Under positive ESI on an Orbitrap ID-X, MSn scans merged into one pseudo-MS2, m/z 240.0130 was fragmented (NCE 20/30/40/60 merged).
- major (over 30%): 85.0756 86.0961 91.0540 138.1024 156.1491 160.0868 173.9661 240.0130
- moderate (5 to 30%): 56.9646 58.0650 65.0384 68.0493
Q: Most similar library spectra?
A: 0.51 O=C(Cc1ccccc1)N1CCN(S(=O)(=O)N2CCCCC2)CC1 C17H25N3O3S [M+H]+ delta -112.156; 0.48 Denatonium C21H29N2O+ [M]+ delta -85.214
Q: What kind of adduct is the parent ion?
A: [M+H-H2O]+
Q: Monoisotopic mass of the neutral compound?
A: 257.0164
Q: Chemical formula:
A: C9H12BrN3O
Q: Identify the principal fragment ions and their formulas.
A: 173.9661 C4H5BrN3+, 160.0868 C9H10N3+, 68.0493 C4H6N+, 65.0384 C5H5+, 58.0650 C3H8N+
Q: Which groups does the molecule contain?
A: alcohol; pyrimidine; aryl bromide
Q: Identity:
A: 1-{[(5-bromopyrimidin-4-yl)amino]methyl}cyclobutan-1-ol
Q: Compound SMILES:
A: OC1(CNc2ncncc2Br)CCC1
